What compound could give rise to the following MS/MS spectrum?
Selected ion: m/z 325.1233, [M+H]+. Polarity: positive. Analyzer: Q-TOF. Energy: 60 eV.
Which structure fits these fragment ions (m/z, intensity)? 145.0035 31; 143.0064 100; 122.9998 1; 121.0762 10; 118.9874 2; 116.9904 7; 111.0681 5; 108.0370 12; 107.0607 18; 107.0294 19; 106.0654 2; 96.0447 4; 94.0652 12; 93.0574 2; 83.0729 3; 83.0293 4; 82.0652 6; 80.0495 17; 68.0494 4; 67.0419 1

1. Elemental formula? C15H18ClFN4O
2. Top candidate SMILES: COC1CN(Cc2c(F)cccc2Cl)CC1c1cn(C)nn1
